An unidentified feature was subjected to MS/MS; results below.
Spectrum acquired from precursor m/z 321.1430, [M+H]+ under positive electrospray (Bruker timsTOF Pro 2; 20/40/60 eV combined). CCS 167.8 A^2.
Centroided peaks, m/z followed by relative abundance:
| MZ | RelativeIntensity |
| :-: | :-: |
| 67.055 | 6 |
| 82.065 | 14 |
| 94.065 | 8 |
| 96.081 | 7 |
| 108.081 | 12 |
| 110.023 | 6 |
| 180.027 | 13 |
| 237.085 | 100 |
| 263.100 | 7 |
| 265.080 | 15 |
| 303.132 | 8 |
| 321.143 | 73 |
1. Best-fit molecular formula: C14H19F3N2O3
2. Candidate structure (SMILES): CC1CN(C2CC(=O)N(CC(F)(F)F)C2=O)CC(C2CC2)O1
